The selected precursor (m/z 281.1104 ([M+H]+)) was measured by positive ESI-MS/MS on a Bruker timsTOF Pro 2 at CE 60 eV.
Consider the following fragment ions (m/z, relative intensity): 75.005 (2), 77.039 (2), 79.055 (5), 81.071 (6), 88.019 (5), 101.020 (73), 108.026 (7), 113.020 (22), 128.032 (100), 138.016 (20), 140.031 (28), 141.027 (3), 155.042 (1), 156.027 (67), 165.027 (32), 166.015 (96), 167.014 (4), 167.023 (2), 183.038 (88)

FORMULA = C14H14F2N2O2
RDBE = 8
NAME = 6,7-difluoro-3-[(1-hydroxycyclopentyl)methyl]-3,4-dihydroquinazolin-4-one
SMILES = C1CCCC1(O)Cn1cnc2cc(F)c(F)cc2c1=O
